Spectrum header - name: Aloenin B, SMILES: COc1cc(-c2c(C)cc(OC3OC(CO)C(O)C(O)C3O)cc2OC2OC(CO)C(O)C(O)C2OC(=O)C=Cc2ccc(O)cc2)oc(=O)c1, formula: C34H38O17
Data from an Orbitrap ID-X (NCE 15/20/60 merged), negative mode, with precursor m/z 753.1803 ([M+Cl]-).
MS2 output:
strong (>30%): 247.0602 [C13H11O5-] 203.0705 [C12H11O3-] 188.0472 [C11H8O3-] 171.0443 [C11H7O2-] 145.0288 [C9H5O2-]
medium (5-30%): 555.1512 [C28H27O12-] 409.1130 [C19H21O10-] 307.0814 [C15H15O7-] 215.0342 [C12H7O4-] 205.0498 [C11H9O4-] 123.0446 119.0495 [C8H7O-]
